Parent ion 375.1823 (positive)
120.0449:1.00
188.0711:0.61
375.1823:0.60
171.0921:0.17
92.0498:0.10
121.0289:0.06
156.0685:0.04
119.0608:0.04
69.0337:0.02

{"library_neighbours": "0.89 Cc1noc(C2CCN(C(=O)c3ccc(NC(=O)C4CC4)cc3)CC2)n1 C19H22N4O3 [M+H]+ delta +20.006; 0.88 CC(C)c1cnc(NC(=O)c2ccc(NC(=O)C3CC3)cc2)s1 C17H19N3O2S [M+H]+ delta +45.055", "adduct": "[M+H]+", "formula": "C22H22N4O2", "fragments": "188.0711 C11H10NO2+, 171.0921 C11H11N2+, 120.0449 C7H6NO+", "smiles": "O=C(Nc1ccc(C(=O)N2CCCC2c2nc3ccccc3[nH]2)cc1)C1CC1", "instrument": "Bruker timsTOF Pro 2", "collision_energy": "stepped 20/40/60 eV", "ccs": "202.6"}
